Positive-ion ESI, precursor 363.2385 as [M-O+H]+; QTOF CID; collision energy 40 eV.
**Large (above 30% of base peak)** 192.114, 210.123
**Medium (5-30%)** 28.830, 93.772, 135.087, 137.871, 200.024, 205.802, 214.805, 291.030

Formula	C19H30N4O4
Groups	amide, methoxy, pyrazole
Smiles	C1COCCC12CCN(C(=O)CC(C)n1cccn1)CCN2C(=O)COC
